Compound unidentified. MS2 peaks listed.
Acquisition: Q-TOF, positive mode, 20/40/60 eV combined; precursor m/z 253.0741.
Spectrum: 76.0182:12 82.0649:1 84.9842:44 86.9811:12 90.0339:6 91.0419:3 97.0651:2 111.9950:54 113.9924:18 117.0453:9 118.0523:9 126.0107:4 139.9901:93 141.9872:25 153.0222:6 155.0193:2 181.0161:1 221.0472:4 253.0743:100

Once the [M+H-CH3OH]+ adduct is accounted for, M = 253.0741 + 31.0189 = 284.0930 Da.
Of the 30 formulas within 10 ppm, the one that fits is C13H17ClN2O3 (+0.9 ppm, RDBE 6).
Assigned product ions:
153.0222 C7H6ClN2+, loss of C5H8O2
139.9901 C6H3ClNO+, loss of C6H11NO
118.0523 C7H6N2+, loss of C5H8ClO2
117.0453 C7H5N2+, loss of C5H9ClO2
111.9950 C5H3ClN+, loss of C7H11NO2
90.0339 C6H4N+, loss of C6H10ClNO2
76.0182 C5H2N+, loss of C7H12ClNO2
The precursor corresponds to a C13H17ClN2O3 species with structure c1cncc(Cl)c1C(=O)N1CC(OC)CC1COC.
